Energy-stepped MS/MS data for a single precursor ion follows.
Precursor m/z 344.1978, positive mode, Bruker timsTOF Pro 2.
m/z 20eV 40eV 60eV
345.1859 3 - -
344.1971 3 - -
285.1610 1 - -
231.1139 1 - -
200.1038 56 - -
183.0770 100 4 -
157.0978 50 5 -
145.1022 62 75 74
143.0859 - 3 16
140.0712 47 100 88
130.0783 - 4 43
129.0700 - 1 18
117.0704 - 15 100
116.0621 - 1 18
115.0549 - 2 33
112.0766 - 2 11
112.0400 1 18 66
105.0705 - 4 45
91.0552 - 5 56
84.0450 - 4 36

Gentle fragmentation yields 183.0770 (C8H11N2O3+) as the main ion, while stronger fragmentation makes 117.0704 (C9H9+) the main ion.
How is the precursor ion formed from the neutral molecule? [M+H]+. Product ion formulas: 200.1038 C8H14N3O3+, 183.0770 C8H11N2O3+, 157.0978 C7H13N2O2+, 145.1022 C11H13+, 143.0859 C11H11+, 140.0712 C7H10NO2+, 130.0783 C10H10+, 129.0700 C10H9+. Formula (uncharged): C19H25N3O3. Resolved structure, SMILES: O=C(NCCCN1C(=O)CCC1=O)NC1CCCCc2ccccc21. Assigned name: 3-[3-(2,5-dioxopyrrolidin-1-yl)propyl]-1-{6,7,8,9-tetrahydro-5H-benzo[7]annulen-5-yl}urea.
